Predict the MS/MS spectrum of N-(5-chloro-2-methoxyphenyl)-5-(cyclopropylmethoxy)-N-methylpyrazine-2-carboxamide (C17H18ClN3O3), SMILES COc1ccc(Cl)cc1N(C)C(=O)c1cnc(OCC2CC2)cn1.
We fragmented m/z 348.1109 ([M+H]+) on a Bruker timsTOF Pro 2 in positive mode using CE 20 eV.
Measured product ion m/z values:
Peak m/z;Abundance;ion
348.111;104;C17H19ClN3O3+
294.064;669;C13H13ClN3O3+
195.077;50;
177.066;999;C9H9N2O2+
172.053;181;C8H11ClNO+
123.019;260;C5H3N2O2+
95.024;34;C4H3N2O+
